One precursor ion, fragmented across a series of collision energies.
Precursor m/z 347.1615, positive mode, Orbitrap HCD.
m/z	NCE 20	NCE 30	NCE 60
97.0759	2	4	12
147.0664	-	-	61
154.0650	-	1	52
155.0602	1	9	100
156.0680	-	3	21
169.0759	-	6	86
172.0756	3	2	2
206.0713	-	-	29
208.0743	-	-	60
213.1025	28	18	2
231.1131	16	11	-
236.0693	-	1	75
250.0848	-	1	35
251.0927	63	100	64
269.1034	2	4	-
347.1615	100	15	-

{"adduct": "[M+H]+", "formula": "C19H18N6O", "smiles": "N(C(=O)c1cccc(Cn2nc(C)cc2C)c1)c1cn2cccnc2n1"}
